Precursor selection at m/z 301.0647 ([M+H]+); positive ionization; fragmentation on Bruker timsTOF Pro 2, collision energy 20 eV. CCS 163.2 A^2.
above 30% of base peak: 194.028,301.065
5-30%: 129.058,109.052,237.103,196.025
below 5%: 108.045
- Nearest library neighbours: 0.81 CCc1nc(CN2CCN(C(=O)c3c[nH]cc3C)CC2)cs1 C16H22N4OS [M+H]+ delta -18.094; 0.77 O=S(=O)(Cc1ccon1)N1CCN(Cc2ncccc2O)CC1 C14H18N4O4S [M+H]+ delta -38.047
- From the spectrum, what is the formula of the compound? C15H12N2O3S
- Label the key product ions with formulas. 194.028 C9H8NO2S+, 129.058 C9H7N+, 109.052 C6H7NO+, 108.045 C6H6NO+
- What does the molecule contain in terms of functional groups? phenol, aniline nitrogen, sulfonamide, benzene ring, pyridine
- Resolved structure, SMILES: Oc1ccccc1NS(=O)(=O)c1cccc2ncccc12
